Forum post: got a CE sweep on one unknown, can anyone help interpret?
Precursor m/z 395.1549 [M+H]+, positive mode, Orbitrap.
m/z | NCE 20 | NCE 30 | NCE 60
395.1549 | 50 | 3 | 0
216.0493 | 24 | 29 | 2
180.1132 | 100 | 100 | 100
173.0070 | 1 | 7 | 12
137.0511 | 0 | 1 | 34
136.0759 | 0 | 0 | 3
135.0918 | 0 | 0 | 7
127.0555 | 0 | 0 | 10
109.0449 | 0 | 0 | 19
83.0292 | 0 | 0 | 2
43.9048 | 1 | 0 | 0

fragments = 216.0493 C9H11FNO2S+; 180.1132 C9H14N3O+; 173.0070 C7H6FO2S+; 109.0449 C7H6F+
formula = C18H23FN4O3S
smiles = Cc1cc(S(=O)(=O)NCCOc2cc(N3CCCCC3)ncn2)ccc1F
